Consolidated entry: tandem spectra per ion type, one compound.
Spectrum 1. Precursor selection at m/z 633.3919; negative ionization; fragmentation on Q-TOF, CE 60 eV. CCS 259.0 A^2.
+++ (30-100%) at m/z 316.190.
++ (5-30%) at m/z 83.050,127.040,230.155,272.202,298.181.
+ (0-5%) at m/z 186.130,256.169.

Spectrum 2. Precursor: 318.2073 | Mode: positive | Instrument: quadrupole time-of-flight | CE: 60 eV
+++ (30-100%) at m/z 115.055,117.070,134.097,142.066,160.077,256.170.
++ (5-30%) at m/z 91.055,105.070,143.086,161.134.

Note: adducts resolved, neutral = 317.1996 from 633.3919 as [2M-H]-; 317.2000 from 318.2073 as [M+H]+.
1. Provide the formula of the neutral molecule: C19H27NO3
2. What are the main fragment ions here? from the [2M-H]- precursor, 316.190 C19H26NO3-; 272.202 C18H26NO-; 230.155 C15H20NO-; 127.040 C6H7O3-; 83.050 C5H7O-
3. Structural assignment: CC(C)(C)c1ccc2c(c1)CN(C(=O)CC(C)CC(=O)O)CC2
